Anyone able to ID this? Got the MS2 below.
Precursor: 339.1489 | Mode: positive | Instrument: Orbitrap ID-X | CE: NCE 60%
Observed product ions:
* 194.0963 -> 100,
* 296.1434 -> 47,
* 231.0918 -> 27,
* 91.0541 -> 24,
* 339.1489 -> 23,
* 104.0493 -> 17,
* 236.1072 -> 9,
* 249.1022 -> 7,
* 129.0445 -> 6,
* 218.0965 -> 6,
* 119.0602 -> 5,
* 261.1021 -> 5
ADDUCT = [M+H]+
NEUTRAL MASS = 338.1419
PRECURSOR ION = C23H19N2O+
FRAGMENTS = 261.1021 C17H13N2O+, 249.1022 C16H13N2O+, 231.0918 C16H11N2+, 91.0541 C7H7+
NEUTRAL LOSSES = C6H6 (benzene) to 261.1021
FORMULA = C23H18N2O
RDBE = 16
GROUPS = benzene ring, pyrimidine
SMILES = Cc1ccc(-n2c(-c3ccccc3)cc(-c3ccccc3)nc2=O)cc1
NAME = 1-(4-methylphenyl)-4,6-diphenylpyrimidin-2-one
